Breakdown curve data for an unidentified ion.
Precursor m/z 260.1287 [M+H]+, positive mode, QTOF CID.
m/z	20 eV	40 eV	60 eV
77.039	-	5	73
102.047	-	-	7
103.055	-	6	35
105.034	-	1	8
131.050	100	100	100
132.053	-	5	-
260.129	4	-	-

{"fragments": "131.050 C9H7O+; 103.055 C8H7+; 77.039 C6H5+", "formula": "C15H17NO3", "smiles": "O=C(O)C1CCCN(Cc2cc3ccccc3o2)C1"}
